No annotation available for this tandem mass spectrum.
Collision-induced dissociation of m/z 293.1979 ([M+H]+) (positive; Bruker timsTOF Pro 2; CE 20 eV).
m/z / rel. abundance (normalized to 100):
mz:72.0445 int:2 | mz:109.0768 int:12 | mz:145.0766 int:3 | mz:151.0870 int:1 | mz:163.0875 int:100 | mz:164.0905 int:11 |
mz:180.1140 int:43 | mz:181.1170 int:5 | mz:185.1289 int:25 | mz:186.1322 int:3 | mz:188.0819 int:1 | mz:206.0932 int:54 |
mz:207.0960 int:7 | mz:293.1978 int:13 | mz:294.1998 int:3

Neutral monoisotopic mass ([M+H]+): 293.1979 - 1.0073 = 292.1906 Da
Exam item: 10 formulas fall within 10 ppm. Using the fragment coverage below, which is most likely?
C15H24N4O2 +2.4 ppm, 89%
C10H25ClN8 +5.3 ppm, 73%
C8H21FN10O +7.7 ppm, 88%
Parsimony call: C15H24N4O2 (+2.4 ppm, RDBE 6) beats C8H21FN10O, which covers the fragments equally but needs more heteroatom kinds.
MS2 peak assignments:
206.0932 C10H12N3O2+, loss of C5H13N
185.1289 C9H17N2O2+, loss of C6H8N2
180.1140 C9H14N3O+, loss of C6H11NO
163.0875 C9H11N2O+, loss of C6H14N2O
145.0766 C9H9N2+, loss of C6H16N2O2
109.0768 C6H9N2+, loss of C9H16N2O2
Which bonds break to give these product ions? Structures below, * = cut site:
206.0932 *C(=O)NCCC(=O)Nc1ccc(C)cn1
185.1289 *C(=O)CCNC(=O)NC(C)C(C)C
180.1140 *NCCC(=O)Nc1ccc(C)cn1
163.0875 *CCC(=O)Nc1ccc(C)cn1
Taken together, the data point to 3-{[(3-methylbutan-2-yl)carbamoyl]amino}-N-(5-methylpyridin-2-yl)propanamide (C15H24N4O2; Cc1ccc(NC(=O)CCNC(=O)NC(C)C(C)C)nc1).
